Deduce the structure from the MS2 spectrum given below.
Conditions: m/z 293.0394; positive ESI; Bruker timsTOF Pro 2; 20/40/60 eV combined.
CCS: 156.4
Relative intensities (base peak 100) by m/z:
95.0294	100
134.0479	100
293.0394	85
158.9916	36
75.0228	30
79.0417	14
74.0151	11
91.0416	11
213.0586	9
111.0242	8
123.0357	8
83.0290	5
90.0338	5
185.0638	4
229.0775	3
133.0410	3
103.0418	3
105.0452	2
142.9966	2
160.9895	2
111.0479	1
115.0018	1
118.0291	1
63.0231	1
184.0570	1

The [M+H]+ assignment implies a neutral mass of 293.0394 - 1.0073 = 292.0321 Da.
Candidates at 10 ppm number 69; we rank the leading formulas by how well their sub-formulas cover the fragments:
C13H9FN2O3S +1.1 ppm, 100%
C10H10F2N2O4S -2.8 ppm, 100%
C7H10FN6O2PS +4.7 ppm, 100%
Peak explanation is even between C13H9FN2O3S and C10H10F2N2O4S. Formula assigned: C13H9FN2O3S (+1.1 ppm, RDBE 10).
Explained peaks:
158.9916 C6H4FO2S+, loss of C7H6N2O
134.0479 C7H6N2O+, loss of C6H4FO2S
95.0294 C6H4F+, loss of C7H6N2O3S
91.0416 C6H5N+, loss of C7H5FNO3S
90.0338 C6H4N+, loss of C7H6FNO3S
75.0228 C6H3+, loss of C7H7FN2O3S
74.0151 C6H2+, loss of C7H8FN2O3S
Each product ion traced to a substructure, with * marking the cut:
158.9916 *S(=O)(=O)c1ccccc1F
134.0479 *Nc1noc2ccccc12
95.0294 *c1ccccc1F
75.0228 *c1ccccc1*
Identity: N-(1,2-benzoxazol-3-yl)-2-fluorobenzene-1-sulfonamide, C13H9FN2O3S, structure O=S(=O)(Nc1noc2ccccc12)c1ccccc1F.
